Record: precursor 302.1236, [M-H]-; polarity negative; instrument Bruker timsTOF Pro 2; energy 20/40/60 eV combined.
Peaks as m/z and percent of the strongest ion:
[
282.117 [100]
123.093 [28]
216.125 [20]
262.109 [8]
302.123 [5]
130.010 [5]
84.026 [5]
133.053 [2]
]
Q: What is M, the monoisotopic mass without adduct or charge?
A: 303.1307
Q: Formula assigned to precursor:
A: C12H15F3N5O-
Q: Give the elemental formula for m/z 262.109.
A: C12H13FN5O-
Q: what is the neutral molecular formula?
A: C12H16F3N5O
Q: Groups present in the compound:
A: amide; secondary amine; piperidine; trifluoromethyl
Q: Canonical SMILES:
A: O=C(NC1CC1C(F)(F)F)c1cnnn1C1CCNCC1
